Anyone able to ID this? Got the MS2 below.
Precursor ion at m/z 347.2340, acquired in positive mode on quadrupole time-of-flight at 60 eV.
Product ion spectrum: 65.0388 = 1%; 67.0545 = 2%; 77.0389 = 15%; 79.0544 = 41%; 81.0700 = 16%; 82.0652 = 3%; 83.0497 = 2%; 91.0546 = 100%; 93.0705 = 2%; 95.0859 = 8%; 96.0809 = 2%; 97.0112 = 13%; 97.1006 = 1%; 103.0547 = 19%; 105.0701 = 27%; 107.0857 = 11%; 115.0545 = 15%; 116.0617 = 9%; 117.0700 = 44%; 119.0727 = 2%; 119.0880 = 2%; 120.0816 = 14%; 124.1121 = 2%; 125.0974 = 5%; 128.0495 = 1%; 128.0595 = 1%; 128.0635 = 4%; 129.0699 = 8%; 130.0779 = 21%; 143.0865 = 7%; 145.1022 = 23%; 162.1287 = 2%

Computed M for [M+H]+: 347.2340 - 1.0073 = 346.2267
Taking C20H30N2O3 from the 19 candidates at 10 ppm (+3.1 ppm error, RDBE 7).
Annotated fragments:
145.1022 C11H13+, loss of C9H18N2O3
130.0779 C10H10+, loss of C10H21N2O3
117.0700 C9H9+, loss of C11H22N2O3
105.0701 C8H9+, loss of C12H22N2O3
103.0547 C8H7+, loss of C12H24N2O3
91.0546 C7H7+, loss of C13H24N2O3; benzyl/tropylium
81.0700 C6H9+, loss of C14H22N2O3
79.0544 C6H7+, loss of C14H24N2O3
77.0389 C6H5+, loss of C14H26N2O3; phenyl
Parts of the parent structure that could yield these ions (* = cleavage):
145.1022 *CC(CC(*)C)c1ccccc1
130.0779 *C(C)CC(*)c1ccccc1
117.0700 *CC(C*)c1ccccc1
91.0546 *C(*)c1ccccc1
ID: CC(O)CC(CNC(=O)NC1CCCC2OCCC12)c1ccccc1  FORMULA: C20H30N2O3
